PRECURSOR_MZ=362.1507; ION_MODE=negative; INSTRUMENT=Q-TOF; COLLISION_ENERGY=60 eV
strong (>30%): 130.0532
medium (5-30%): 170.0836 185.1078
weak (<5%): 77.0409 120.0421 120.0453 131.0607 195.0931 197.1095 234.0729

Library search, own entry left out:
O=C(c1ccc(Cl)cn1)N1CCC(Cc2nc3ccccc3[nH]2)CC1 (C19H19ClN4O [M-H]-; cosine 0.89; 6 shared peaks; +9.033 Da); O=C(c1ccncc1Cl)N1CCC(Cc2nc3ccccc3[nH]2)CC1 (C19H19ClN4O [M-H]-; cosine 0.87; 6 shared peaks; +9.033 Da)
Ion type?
[M-H]-
Give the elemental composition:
C21H21N3O3
What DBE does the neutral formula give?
13
Which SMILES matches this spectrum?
O=C(O)c1ccc(C(=O)N2CCC(Cc3nc4ccccc4[nH]3)CC2)cc1
